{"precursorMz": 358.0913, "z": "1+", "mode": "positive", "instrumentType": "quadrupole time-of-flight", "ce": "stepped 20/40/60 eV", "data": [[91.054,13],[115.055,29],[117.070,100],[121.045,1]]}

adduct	[M+H]+
formula	C19H16FNO3S
precursor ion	C19H17FNO3S+
fragments	117.070 C9H9+, 115.055 C9H7+, 91.054 C7H7+
smiles	c1oc(-c2ccc(F)cc2)nc1CS(=O)(=O)CC=Cc1ccccc1
